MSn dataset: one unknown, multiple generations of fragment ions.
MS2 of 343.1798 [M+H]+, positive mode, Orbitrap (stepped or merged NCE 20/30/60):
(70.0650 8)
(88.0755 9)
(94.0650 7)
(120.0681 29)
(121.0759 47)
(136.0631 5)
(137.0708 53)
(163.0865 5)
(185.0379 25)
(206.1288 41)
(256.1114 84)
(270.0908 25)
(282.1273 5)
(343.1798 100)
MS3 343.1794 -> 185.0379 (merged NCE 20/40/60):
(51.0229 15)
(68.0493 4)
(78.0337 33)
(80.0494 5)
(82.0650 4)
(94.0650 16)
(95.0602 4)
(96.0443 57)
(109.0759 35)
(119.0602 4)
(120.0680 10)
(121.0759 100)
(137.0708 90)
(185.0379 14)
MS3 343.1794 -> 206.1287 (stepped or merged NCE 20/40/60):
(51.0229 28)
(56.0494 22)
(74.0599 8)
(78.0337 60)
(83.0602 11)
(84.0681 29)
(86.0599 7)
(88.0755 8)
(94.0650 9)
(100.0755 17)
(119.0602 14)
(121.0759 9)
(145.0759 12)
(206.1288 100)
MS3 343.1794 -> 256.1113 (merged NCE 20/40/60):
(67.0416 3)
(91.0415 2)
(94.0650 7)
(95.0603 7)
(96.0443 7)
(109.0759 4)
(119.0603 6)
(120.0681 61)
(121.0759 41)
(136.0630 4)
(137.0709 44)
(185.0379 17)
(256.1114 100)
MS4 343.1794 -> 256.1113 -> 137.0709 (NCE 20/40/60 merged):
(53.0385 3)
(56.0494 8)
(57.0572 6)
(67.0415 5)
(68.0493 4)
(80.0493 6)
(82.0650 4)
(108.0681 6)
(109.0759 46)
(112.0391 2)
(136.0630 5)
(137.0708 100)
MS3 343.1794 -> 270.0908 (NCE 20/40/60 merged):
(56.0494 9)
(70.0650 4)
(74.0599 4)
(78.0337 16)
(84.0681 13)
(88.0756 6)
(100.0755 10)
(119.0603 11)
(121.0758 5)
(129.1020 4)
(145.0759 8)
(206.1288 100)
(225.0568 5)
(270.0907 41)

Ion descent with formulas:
C15H27N4O3S+ -(C8H18N2O)-> C7H9N2O2S+
C15H27N4O3S+ -(C4H11NO2S)-> C11H16N3O+
C15H27N4O3S+ -(C4H9NO)-> C11H18N3O2S+
C15H27N4O3S+ -(C4H11N)-> C11H16N3O3S+
Formula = C15H26N4O3S
Smiles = CCN(CC)S(=O)(=O)c1ccc(N2CCN(CCO)CC2)nc1
Name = N,N-diethyl-6-[4-(2-hydroxyethyl)-1-piperazinyl]-3-pyridinesulfonamide
